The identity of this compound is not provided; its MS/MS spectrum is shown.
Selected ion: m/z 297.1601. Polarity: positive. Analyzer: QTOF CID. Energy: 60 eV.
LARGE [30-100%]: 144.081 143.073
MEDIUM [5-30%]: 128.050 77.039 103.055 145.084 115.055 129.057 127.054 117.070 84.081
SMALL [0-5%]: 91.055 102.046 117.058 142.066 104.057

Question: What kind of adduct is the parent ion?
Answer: [M+H-NH3]+
Question: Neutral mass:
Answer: 313.1790
Question: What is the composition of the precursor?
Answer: C18H21N2O2+
Question: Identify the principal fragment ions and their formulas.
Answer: 144.081 C10H10N+, 143.073 C10H9N+, 128.050 C9H6N+, 127.054 C10H7+, 117.058 C8H7N+, 115.055 C9H7+, 84.081 C5H10N+, 77.039 C6H5+
Question: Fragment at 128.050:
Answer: C9H6N+
Question: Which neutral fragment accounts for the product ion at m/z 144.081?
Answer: C8H11NO2
Question: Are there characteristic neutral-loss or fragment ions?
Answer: 84.081 = tetrahydropyridinium (piperidine type), 77.039 = phenyl
Question: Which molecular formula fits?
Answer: C18H23N3O2
Question: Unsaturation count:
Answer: 9
Question: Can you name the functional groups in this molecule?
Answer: amide, benzene ring, indole, piperidine
Question: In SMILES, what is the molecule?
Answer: Cn1cc(CCC(=O)N2CCCCC2C(N)=O)c2ccccc21
